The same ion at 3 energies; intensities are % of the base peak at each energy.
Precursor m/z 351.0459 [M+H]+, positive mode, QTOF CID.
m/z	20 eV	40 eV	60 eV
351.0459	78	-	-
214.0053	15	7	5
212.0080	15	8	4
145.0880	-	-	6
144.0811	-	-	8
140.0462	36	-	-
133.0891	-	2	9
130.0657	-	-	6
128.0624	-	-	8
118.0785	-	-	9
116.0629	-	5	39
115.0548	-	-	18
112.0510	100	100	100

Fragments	212.0080 C9H11BrN+; 140.0462 C5H6N3O2+; 116.0629 C9H8+; 115.0548 C9H7+; 112.0510 C4H6N3O+
Formula	C14H15BrN4O2
Smiles	Cn1cnn(CC(=O)N2CCc3cc(Br)ccc3C2)c1=O
